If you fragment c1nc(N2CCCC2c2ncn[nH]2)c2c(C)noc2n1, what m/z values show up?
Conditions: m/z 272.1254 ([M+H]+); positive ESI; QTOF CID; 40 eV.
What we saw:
122.072 = 100
203.093 = 37
107.024 = 34
120.056 = 33
78.034 = 31
163.061 = 27
95.061 = 25
151.062 = 17
241.083 = 14
109.040 = 13
107.048 = 12
82.029 = 12
137.083 = 11
136.051 = 11
149.046 = 11
131.060 = 11
93.045 = 11
172.052 = 10
187.063 = 10
136.087 = 10
